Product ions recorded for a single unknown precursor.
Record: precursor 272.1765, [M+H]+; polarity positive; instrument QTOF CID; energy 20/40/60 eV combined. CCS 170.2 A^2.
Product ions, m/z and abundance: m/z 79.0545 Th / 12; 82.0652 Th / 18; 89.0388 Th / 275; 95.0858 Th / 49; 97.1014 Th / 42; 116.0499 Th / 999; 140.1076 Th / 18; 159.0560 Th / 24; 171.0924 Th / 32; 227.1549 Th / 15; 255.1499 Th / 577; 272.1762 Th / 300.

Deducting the [M+H]+ adduct from the precursor gives 272.1765 - 1.0073 = 271.1692 Da.
For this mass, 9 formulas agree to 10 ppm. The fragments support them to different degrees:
C13H22FN3O2 -1.4 ppm, 7%
C8H23ClFN7 +1.7 ppm, 29%
C16H21N3O +2.8 ppm, 100%
C14H26NO2P -3.3 ppm, 7%
C9H18FN9 +8.5 ppm, 21%
Discriminating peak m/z 227.1549: C16H21N3O explains as C15H19N2+; C8H23ClFN7 has no candidate.
C16H21N3O (+2.8 ppm, RDBE 8) gives the best fit to the product ions.
Given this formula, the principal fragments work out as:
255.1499 C16H19N2O+, loss of ammonia (H3N)
171.0924 C11H11N2+, loss of C5H11NO
116.0499 C8H6N+, loss of C8H16N2O
97.1014 C7H13+, loss of C9H9N3O
95.0858 C7H11+, loss of C9H11N3O
89.0388 C7H5+, loss of C9H17N3O
Each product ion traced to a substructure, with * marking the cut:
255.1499 *C(=O)C1CCCCCC1NCc1cccc(C#N)c1
171.0924 *CCC(*)NCc1cccc(C#N)c1
116.0499 *Cc1cccc(C#N)c1
97.1014 *C1CCCCCC1*
Taken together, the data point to N#Cc1cccc(CNC2CCCCCC2C(N)=O)c1 (C16H21N3O).
